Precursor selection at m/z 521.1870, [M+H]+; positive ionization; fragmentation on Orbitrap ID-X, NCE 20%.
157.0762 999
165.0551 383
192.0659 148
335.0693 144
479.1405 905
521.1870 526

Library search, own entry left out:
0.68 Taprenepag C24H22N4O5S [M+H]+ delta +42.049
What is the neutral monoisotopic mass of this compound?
520.1780
Top-ranked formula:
C27H28N4O5S
Identify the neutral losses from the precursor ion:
C3H6 (propene) to 479.1405
Enter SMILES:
CC(C)OC(=O)COc1cccc(CN(Cc2ccc(-n3cccn3)cc2)S(=O)(=O)c2cccnc2)c1
Name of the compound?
Taprenepag isopropyl
